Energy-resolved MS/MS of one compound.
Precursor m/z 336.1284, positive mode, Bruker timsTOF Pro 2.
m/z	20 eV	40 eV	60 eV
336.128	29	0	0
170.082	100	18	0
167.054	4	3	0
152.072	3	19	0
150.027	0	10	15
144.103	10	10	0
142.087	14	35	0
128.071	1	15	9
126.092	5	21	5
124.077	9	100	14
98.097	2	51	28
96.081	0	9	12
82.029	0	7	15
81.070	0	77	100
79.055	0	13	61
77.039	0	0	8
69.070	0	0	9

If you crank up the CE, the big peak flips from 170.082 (C8H12NO3+) to 81.070 (C6H9+).
Which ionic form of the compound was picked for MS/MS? [M+H]+. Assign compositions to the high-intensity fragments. 170.082 C8H12NO3+, 150.027 C4H3F3N3+, 144.103 C7H14NO2+, 142.087 C7H12NO2+, 128.071 C6H10NO2+, 126.092 C7H12NO+, 98.097 C6H12N+, 96.081 C6H10N+. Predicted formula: C12H16F3N5O3. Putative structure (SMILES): CC1CN(C(=O)NCc2nc(C(F)(F)F)n[nH]2)CCC1C(=O)O.
